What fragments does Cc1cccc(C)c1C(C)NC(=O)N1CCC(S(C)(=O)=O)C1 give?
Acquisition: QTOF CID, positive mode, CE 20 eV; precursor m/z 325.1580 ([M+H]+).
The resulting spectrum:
- 133.102 (19)
- 150.059 (10)
- 176.038 (100)
- 193.065 (5)
- 194.049 (3)
- 219.080 (67)
